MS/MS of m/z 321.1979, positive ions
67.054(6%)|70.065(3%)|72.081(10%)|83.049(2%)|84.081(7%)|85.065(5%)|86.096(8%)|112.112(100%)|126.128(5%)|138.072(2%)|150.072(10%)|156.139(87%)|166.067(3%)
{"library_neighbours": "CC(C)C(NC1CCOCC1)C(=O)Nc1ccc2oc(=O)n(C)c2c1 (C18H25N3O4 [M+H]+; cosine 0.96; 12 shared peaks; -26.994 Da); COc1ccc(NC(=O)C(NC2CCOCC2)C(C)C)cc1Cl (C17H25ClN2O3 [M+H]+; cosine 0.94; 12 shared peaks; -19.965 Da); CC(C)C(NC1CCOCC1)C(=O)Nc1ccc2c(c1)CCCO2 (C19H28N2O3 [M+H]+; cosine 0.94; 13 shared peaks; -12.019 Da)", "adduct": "[M+H]+", "candidate_formulas": "C11H25FN8S (-0.2 ppm), C18H25FN2O2 (+1.9 ppm), C18H28N2OS (-5.0 ppm), C13H28N4O3S (+7.5 ppm); 18 CHNOPSFCl formulas within 10 ppm", "formula": "C18H25FN2O2", "precursor_ion": "C18H26FN2O2+", "fragments": "156.139 C9H18NO+, 150.072 C9H9FN+, 112.112 C7H14N+, 86.096 C5H12N+, 72.081 C4H10N+", "smiles": "CC(C)C(NC1CCOCC1)C(=O)N1CCc2ccc(F)cc21", "instrument": "Bruker timsTOF Pro 2", "collision_energy": "40 eV", "ccs": "179.8"}
